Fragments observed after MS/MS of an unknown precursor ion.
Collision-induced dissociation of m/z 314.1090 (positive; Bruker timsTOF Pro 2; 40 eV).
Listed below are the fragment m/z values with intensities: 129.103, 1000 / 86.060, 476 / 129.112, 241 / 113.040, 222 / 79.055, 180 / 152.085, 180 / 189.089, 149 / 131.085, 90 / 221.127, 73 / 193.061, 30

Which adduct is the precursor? [M+Na]+
Elemental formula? C12H16F3N3O2
Output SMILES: CCN(C)C(=O)NCCOc1ccc(C(F)(F)F)cn1
